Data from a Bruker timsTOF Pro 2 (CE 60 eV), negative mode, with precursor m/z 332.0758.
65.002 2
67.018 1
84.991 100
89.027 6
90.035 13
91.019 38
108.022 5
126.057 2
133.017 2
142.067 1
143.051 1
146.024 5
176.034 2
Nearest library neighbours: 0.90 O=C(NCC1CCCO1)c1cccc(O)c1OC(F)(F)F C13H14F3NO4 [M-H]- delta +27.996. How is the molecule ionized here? [M-H]-. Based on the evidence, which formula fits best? C14H14F3NO5. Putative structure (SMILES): COC(=O)C1(CNC(=O)c2cccc(O)c2OC(F)(F)F)CC1.
